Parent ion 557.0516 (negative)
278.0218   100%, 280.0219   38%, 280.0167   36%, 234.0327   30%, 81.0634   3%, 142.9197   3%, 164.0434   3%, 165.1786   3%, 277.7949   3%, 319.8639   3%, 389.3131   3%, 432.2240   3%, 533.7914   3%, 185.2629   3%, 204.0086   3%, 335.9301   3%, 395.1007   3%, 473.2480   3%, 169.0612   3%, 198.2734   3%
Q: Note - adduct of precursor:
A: [2M-H]-
Q: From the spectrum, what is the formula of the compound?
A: C13H10ClNO4
Q: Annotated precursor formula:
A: C26H19Cl2N2O8-
Q: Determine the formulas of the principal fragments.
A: 278.0218 C13H9ClNO4-; 234.0327 C12H9ClNO2-
Q: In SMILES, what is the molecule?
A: Cc1ccc(C(=O)Nc2cc(Cl)cc(C(=O)O)c2)o1
Q: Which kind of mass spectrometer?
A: Bruker timsTOF Pro 2
Q: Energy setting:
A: 20/40/60 eV combined
Q: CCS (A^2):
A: 269.7
